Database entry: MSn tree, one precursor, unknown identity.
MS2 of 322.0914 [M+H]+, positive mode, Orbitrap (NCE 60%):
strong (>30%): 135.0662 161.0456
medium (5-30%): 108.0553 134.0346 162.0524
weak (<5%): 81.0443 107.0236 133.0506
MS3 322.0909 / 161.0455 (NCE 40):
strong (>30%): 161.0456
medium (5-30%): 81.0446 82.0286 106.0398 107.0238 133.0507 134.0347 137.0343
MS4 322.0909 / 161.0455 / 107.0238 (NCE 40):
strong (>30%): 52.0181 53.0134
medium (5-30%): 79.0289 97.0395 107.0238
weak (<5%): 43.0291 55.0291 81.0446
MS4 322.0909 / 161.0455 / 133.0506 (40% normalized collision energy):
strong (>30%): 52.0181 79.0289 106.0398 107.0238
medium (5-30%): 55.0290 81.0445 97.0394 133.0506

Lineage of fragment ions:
C14H11F3N5O+, minus C7H6F3N gives C7H5N4O+, minus C2H2N2 gives C5H3N2O+
C14H11F3N5O+, minus C7H6F3N gives C7H5N4O+, minus CO gives C6H5N4+
FORMULA	C14H10F3N5O
SMILES	O=C(Nc1cccc(C(F)(F)F)c1)Nc1cccn2ncnc12
NAME	3-{[1,2,4]TRIAZOLO[1,5-A]PYRIDIN-8-YL}-1-[3-(TRIFLUOROMETHYL)PHENYL]UREA
